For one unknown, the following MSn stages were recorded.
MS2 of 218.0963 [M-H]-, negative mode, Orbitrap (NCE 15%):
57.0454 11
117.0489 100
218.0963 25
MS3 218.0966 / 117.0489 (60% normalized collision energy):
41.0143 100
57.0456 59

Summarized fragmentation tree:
C8H16N3O2S-, minus C4H7NO2 gives C4H9N2S-
What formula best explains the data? C8H17N3O2S
Class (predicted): Carboxylic acids and derivatives
Q: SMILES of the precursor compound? CC(N)=NCCSCCC(N)C(=O)O
